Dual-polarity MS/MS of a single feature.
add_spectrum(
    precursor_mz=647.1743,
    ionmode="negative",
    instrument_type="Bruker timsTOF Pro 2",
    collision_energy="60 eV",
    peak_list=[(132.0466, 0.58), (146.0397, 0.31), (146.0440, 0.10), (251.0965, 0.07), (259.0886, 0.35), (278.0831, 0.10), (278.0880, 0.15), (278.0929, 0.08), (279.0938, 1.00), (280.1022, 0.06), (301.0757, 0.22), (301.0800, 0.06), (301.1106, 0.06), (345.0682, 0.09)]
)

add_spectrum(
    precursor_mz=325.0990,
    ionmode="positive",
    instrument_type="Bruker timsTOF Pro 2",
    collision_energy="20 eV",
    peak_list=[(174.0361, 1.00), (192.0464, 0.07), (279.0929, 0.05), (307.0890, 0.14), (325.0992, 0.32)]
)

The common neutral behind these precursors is 324.0908 from 647.1743 as [2M-H]-, 324.0917 from 325.0990 as [M+H]+.
formula	C18H13FN2O3
fragments	from the [2M-H]- precursor, 279.0938 C17H12FN2O-
smiles	O=C(O)Cc1cccc(NC(=O)c2cc(F)cc3cccnc23)c1
name	2-[3-(6-fluoroquinoline-8-amido)phenyl]acetic acid
